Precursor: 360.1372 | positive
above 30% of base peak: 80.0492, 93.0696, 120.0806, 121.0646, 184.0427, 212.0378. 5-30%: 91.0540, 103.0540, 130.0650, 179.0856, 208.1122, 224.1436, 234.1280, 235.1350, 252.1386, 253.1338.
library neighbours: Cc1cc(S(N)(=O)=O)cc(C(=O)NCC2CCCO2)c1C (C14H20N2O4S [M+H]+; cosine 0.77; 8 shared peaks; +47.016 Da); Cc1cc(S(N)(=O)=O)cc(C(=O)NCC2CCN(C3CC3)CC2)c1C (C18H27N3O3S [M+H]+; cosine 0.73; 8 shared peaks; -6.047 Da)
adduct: [M+H]+
neutral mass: 359.1304
candidate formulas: C18H21N3O3S (-1.2 ppm), C9H23FN7O3PS (-1.5 ppm), C11H24ClFN5O3P (+2.8 ppm), C10H20ClF6N5 (-3.4 ppm); 40 CHNOPSFCl formulas within 5 ppm
formula: C18H21N3O3S
fragments: 212.0378 C9H10NO3S+; 184.0427 C8H10NO2S+; 120.0806 C8H10N+; 103.0540 C8H7+; 80.0492 C5H6N+
smiles: Cc1cc(S(N)(=O)=O)cc(C(=O)N2CCCC2c2ccncc2)c1C
name: 3,4-dimethyl-5-[2-(pyridin-4-yl)pyrrolidine-1-carbonyl]benzene-1-sulfonamide
instrument: Orbitrap ID-X
collision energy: 60% (normalized)
